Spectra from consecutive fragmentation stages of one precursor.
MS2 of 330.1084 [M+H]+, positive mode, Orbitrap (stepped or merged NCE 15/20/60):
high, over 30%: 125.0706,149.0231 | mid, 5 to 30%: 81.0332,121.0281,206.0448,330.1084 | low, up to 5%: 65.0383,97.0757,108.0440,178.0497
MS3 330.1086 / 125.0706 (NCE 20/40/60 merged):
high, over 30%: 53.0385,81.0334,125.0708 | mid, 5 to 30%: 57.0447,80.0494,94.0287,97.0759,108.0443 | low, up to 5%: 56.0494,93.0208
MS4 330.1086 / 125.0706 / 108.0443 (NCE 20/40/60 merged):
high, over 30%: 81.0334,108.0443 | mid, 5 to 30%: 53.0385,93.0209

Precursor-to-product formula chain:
C16H16N3O5+, minus C10H7NO4 gives C6H9N2O+, minus H3N gives C6H6NO+
{"formula": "C16H15N3O5", "smiles": "CC(=NNC(=O)CNC(=O)c1ccc2c(c1)OCO2)c1ccco1", "name": "N-(2-{2-[1-(2-furyl)ethylidene]hydrazino}-2-oxoethyl)-1,3-benzodioxole-5-carboxamide"}
